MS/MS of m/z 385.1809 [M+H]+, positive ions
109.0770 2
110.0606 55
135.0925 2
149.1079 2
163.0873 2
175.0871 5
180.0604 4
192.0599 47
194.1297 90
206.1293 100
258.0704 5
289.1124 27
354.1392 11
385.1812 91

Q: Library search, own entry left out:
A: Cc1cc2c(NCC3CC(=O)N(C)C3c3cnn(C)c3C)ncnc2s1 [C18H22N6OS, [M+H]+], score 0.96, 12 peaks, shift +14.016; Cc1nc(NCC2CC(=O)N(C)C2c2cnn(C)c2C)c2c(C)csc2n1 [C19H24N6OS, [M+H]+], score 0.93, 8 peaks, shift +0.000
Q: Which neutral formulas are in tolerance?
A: C19H24N6OS (+1.0 ppm), C16H22F2N6O3 (+3.8 ppm), C10H23F2N10O2P (+6.5 ppm); 89 CHNOPSFCl formulas within 10 ppm
Q: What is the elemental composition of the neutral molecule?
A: C19H24N6OS
Q: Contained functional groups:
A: lactam; thiophene; pyrazole; pyrimidine
Q: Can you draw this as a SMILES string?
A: CCc1cc2c(NCC3CC(=O)N(C)C3c3cnn(C)c3C)ncnc2s1
Q: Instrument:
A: Bruker timsTOF Pro 2
Q: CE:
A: 20 eV
Q: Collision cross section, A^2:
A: 193.5
